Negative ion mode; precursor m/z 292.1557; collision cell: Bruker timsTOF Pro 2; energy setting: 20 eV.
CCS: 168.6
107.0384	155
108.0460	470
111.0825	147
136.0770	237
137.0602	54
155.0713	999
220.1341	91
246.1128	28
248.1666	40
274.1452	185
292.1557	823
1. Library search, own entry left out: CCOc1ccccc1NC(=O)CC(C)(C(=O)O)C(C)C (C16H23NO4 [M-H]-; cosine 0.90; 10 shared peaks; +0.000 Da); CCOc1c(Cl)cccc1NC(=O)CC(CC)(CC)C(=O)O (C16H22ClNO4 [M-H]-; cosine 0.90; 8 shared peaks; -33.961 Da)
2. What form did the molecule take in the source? [M-H]-
3. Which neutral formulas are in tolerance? C16H23NO4 (+0.9 ppm), C9H20F5N5 (-3.1 ppm), C10H24N5O3P (+4.4 ppm), C14H20FN5O (-7.5 ppm), C16H24ClN3 (-9.9 ppm); 14 CHNOPSFCl formulas within 10 ppm
4. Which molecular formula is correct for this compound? C16H23NO4
5. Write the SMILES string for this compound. c1cccc(NC(=O)CC(CC)(CC)C(=O)O)c1OCC
